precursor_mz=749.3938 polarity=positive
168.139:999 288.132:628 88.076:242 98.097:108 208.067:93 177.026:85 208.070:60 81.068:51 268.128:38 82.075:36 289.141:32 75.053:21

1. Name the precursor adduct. [2M+H]+
2. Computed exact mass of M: 374.1930
3. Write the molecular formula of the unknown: C17H25F3N4O2
4. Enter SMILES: N(C(=O)CCC)C1CCC(N(C)C(=O)c2cnn(C)c2C(F)(F)F)CC1
5. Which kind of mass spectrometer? Bruker timsTOF Pro 2
6. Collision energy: 60 eV
7. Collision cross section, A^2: 271.1
